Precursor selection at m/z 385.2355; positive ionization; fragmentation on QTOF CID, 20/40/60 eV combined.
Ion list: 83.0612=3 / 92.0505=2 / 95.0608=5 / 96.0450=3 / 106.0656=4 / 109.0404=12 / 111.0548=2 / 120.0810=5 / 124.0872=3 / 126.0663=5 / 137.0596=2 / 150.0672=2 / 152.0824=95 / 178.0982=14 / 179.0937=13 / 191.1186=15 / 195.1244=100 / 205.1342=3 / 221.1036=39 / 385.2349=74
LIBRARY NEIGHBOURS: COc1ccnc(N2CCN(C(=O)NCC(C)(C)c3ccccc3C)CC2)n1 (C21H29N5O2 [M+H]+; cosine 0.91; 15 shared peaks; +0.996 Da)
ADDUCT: [M+H]+
NEUTRAL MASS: 384.2274
FORMULA: C20H28N6O2
GROUPS: methoxy, urea, pyridine, piperazine, pyrimidine
SMILES: COc1ccnc(N2CCN(C(=O)NCC(c3cccnc3)C(C)C)CC2)n1
